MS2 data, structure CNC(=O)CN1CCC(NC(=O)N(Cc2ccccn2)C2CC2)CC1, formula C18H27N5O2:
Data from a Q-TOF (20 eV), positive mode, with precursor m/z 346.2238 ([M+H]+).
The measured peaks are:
Small peaks (up to 5%): 346.225 [C18H28N5O2+]
Mid-size peaks (5 to 30%): 139.087 [C7H11N2O+]
Big peaks (over 30%): 149.108 [C9H13N2+]; 198.125 [C9H16N3O2+]
CCS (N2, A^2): 184.3
